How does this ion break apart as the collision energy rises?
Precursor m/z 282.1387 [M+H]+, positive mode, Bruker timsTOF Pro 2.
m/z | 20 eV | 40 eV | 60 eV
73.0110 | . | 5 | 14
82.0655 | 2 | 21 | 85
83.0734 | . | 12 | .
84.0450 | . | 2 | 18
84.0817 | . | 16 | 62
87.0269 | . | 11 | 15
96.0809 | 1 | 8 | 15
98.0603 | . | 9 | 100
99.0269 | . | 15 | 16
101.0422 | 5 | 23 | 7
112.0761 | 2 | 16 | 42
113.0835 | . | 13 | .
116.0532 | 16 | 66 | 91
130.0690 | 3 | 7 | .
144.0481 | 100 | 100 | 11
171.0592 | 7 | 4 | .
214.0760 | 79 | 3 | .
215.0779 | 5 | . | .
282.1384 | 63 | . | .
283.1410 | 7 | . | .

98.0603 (C5H8NO+) becomes the base peak at high energy, while 144.0481 (C6H10NOS+) holds that role at low energy.
fragments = 214.0760 C7H12N5OS+; 144.0481 C6H10NOS+; 116.0532 C5H10NS+; 112.0761 C6H10NO+; 101.0422 C5H9S+; 99.0269 C5H7S+; 98.0603 C5H8NO+; 96.0809 C6H10N+
formula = C12H19N5OS
smiles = O=C1NCCCCC1Sc1nnnn1C1CCCC1
name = 3-[(1-cyclopentyl-1H-1,2,3,4-tetrazol-5-yl)sulfanyl]azepan-2-one
